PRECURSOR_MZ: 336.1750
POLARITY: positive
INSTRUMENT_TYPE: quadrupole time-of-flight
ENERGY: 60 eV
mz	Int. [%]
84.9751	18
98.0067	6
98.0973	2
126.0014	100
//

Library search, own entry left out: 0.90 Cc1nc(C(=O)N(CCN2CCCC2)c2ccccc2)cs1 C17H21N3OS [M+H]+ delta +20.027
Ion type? [M+H]+
Possible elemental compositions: C17H25N3O2S (+2.9 ppm), C12H25F4N3OS (+6.8 ppm), C14H26F5NS (-8.6 ppm), C22H25NS (-9.1 ppm); 35 CHNOPSFCl formulas within 10 ppm
Suggest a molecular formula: C17H25N3O2S
Product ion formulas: 126.0014 C5H4NOS+, 98.0067 C4H4NS+
Degrees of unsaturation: 7
Proposed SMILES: CC(=O)N(C1CCC1)C1CCCN(C(=O)c2csnc2C)CC1
Which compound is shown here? N-cyclobutyl-N-[1-(3-methyl-1,2-thiazole-4-carbonyl)azepan-4-yl]acetamide
